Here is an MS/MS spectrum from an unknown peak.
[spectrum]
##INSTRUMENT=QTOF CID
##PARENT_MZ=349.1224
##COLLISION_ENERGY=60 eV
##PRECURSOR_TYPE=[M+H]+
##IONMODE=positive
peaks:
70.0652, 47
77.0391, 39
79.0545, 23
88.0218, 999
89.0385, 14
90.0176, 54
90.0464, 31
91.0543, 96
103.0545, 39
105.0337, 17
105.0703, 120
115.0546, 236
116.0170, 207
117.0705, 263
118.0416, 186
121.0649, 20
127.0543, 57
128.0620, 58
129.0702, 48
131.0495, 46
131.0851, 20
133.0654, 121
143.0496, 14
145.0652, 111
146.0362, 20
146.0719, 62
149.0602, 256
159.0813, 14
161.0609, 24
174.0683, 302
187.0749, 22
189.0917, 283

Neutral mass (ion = [M+H]+): 349.1224 - 1.0073 = 348.1151 Da.
Formula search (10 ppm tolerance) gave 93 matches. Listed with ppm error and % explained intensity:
C10H20N8O2S2 +0.2 ppm, 79%
C14H21FN2O5S -1.1 ppm, 92%
C17H20N2O4S +2.1 ppm, 93%
C15H22F2N2OS2 +2.8 ppm, 69%
Selected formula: C17H20N2O4S (error +2.1 ppm, RDBE 9).
So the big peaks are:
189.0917 C12H13O2+, loss of C5H8N2O2S
174.0683 C11H10O2+, loss of C6H11N2O2S
149.0602 C9H9O2+, loss of C8H12N2O2S
133.0654 C9H9O+, loss of C8H12N2O3S
118.0416 C8H6O+, loss of C9H15N2O3S
117.0705 C9H9+, loss of C8H12N2O4S
116.0170 C4H6NOS+, loss of C13H15NO3
115.0546 C9H7+, loss of C8H14N2O4S
88.0218 C3H6NS+, loss of C14H15NO4
Rough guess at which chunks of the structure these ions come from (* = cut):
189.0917 *CCCC(*)c1cccc2c1OCCO2
174.0683 *CCC(*)c1cccc2c1OCCO2
149.0602 *C(*)c1cccc2c1OCCO2
116.0170 *CN1CSCC1=O
The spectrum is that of 3-{2-[2-(2,3-dihydro-1,4-benzodioxin-5-yl)pyrrolidin-1-yl]-2-oxoethyl}-1,3-thiazolidin-4-one, C17H20N2O4S, SMILES O=C1CSCN1CC(=O)N1CCCC1c1cccc2c1OCCO2.
